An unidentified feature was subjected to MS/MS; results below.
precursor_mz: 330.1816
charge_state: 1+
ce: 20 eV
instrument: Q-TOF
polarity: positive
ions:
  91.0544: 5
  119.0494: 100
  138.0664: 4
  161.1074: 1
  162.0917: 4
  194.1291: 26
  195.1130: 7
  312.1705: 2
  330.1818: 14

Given [M+H]+, one obtains M = 330.1816 - 1.0073 = 329.1743 Da.
Of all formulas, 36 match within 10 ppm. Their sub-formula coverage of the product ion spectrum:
C11H23N9OS -0.9 ppm, 100%
C18H23N3O3 +1.2 ppm, 100%
C15H24FN3O4 -2.3 ppm, 100%
C14H19N9O +9.3 ppm, 100%
Equal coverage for C18H23N3O3 and C14H19N9O in the MS/MS; the formula we report is C18H23N3O3 (+1.2 ppm, RDBE 9).
Fragment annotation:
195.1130 C10H15N2O2+, loss of C8H9NO
194.1291 C10H16N3O+, loss of C8H8O2
138.0664 C6H8N3O+, loss of C12H16O2
119.0494 C8H7O+, loss of C10H17N3O2
91.0544 C7H7+, loss of C11H17N3O3
Bond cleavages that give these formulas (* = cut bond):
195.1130 *CCNC(=O)c1cc(C(C)CC)no1
119.0494 *C(=O)c1cccc(C)c1
91.0544 *c1cccc(C)c1
It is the C18H23N3O3 compound drawn as CCC(C)c1cc(C(=O)NCCNC(=O)c2cccc(C)c2)on1.
Record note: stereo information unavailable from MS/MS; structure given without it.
